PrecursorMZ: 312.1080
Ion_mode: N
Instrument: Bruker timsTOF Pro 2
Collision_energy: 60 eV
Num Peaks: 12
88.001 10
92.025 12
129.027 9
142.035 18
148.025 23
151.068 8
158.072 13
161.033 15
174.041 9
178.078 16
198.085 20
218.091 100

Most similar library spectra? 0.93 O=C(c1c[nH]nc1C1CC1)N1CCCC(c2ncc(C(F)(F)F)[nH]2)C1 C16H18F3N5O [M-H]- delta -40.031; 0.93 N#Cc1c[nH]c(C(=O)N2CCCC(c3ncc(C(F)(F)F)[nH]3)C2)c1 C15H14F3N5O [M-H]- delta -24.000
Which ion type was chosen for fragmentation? [M-H]-
So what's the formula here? C13H14F3N5O
Fragment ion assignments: 218.091 C9H11F3N3-, 198.085 C9H10F2N3-, 178.078 C9H9FN3-, 161.033 C6H4F3N2-, 158.072 C9H8N3-, 151.068 C8H8FN2-, 129.027 C5H3F2N2-, 92.025 C4H2N3-
What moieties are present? amide, piperidine, imidazole, pyrazole, trifluoromethyl
State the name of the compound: 1-(1H-pyrazole-3-carbonyl)-3-[5-(trifluoromethyl)-1H-imidazol-2-yl]piperidine
Putative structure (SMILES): O=C(c1cc[nH]n1)N1CCCC(c2ncc(C(F)(F)F)[nH]2)C1
